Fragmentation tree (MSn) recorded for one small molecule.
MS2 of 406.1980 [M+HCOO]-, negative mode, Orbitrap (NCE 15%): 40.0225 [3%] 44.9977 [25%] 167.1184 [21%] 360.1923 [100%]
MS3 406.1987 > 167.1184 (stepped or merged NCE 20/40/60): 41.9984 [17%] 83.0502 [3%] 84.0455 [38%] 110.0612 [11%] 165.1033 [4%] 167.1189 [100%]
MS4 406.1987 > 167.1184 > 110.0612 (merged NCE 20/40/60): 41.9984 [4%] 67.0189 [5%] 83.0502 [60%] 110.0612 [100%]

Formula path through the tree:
C20H28N3O6- -(C11H13NO5)-> C9H15N2O- -(C3H7N)-> C6H8NO-
formula: C19H27N3O4
smiles: CCOc1cc(NC(=O)N2CCC(NC(=O)C3CC3)CC2)ccc1OC
